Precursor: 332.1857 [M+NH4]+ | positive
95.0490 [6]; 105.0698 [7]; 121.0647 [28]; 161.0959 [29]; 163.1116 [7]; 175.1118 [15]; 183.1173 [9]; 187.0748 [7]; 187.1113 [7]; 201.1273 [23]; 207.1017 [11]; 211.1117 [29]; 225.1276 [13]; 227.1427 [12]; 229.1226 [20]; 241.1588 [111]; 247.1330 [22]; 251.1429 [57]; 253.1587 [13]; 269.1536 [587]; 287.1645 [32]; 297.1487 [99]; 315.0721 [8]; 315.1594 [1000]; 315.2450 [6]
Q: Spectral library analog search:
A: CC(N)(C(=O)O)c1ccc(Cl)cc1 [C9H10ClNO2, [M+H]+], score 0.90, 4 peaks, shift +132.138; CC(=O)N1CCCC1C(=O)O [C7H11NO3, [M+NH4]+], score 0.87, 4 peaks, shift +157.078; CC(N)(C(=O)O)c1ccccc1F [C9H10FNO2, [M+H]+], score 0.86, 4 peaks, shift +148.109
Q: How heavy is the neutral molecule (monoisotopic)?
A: 314.1518
Q: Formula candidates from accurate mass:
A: C19H22O4 (+0.2 ppm), C11H24ClFN4O3 (-0.7 ppm), C10H16F2N10 (-2.8 ppm), C14H23ClN4O2 (+2.9 ppm); 18 CHNOPSFCl formulas within 5 ppm
Q: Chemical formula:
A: C19H22O4
Q: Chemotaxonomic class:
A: Lipids and lipid-like molecules > Prenol lipids > Diterpenoids
Q: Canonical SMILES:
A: CC1=CC(=O)CC2C1CCC(C)C21COC(c2ccoc2)C1=O
Q: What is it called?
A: cis-Dehydrocrotonin
Q: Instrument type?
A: Orbitrap ID-X
Q: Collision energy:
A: NCE 20
